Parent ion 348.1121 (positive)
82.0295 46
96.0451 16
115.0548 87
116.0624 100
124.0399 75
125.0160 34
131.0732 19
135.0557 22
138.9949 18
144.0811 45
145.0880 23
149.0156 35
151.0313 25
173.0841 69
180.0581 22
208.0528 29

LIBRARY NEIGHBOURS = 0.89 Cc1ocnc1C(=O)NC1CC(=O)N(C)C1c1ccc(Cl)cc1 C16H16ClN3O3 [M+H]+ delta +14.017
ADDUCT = [M+H]+
FORMULA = C17H18ClN3O3
DIAGNOSTIC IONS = 125.0160 = chlorobenzyl
SMILES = Cc1nc(C(=O)NC2CC(=O)N(C)C2c2ccc(Cl)cc2)c(C)o1
INSTRUMENT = Bruker timsTOF Pro 2
COLLISION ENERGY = 60 eV
CCS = 188.0
